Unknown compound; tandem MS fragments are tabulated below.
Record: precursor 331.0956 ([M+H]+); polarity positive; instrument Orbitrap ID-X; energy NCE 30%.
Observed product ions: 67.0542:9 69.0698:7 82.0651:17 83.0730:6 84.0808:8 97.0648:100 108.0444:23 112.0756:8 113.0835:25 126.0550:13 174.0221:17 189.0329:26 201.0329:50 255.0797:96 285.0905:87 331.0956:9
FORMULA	C13H18N2O6S
SMILES	O=S(=O)(NCC1(C(=O)O)CCOCC1)c1cncc(OC)c1
